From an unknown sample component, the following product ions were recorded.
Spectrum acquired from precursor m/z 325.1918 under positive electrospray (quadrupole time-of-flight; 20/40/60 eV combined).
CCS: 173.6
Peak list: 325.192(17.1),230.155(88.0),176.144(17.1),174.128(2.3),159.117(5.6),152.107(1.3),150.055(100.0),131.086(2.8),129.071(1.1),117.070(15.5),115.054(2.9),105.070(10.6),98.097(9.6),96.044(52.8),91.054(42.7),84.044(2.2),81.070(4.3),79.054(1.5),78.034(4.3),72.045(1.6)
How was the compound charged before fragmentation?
[M+H]+
Suggest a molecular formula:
C20H24N2O2
Putative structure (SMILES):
CC1(c2ccccc2)CCCN(C(=O)CCn2ccccc2=O)C1
